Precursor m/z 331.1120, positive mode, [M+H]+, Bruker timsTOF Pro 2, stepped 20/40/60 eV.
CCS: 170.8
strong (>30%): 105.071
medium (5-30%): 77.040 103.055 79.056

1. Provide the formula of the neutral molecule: C17H18N2O3S
2. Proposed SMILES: n1oc2ccccc2c1CS(=O)(=O)N(C)Cc1ccccc1C
